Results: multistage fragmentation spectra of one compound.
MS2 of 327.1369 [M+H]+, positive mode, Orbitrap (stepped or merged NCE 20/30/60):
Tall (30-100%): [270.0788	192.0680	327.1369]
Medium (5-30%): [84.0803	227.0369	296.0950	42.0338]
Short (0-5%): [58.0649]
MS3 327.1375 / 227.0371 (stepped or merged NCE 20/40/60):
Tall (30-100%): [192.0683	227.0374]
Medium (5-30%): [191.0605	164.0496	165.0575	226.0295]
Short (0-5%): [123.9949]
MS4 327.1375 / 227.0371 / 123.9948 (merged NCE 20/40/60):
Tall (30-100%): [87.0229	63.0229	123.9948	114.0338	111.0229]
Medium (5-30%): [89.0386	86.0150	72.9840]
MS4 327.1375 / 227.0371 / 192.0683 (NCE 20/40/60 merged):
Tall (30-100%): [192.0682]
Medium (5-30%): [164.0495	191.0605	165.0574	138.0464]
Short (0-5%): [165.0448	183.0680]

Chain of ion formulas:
C18H20ClN4+, minus C5H12N2 gives C13H8ClN2+, minus C7H5N gives C6H3ClN+
C18H20ClN4+, minus C5H12N2 gives C13H8ClN2+, minus Cl gives C13H8N2+
So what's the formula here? C18H19ClN4. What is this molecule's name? clozapine. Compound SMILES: c1(Cl)ccc2c(c1)N=C(N1CCN(C)CC1)c1ccccc1N2.
